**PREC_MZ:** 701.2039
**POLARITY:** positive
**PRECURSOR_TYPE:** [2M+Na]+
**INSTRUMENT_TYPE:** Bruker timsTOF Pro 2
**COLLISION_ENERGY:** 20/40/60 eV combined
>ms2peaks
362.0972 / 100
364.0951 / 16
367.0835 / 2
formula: C15H21N3O2S2
